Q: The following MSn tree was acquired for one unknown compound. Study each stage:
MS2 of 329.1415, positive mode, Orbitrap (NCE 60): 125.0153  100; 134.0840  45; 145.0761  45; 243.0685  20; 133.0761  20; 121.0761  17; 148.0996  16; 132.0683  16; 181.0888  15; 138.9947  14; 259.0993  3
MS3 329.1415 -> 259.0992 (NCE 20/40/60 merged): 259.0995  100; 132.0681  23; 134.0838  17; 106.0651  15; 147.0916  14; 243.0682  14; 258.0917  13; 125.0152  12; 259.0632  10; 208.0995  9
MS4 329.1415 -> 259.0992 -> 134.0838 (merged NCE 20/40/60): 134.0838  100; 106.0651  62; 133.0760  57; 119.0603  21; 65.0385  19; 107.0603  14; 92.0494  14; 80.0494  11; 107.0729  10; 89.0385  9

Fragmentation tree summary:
C19H22ClN2O+ -(C4H6O)-> C15H16ClN2+ -(C7H6Cl)-> C8H10N2+
{"adduct": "[M+H]+", "formula": "C19H21ClN2O", "smiles": "CC1CCN(c2cc(N)cc(C(=O)c3ccc(Cl)cc3)c2)CC1"}
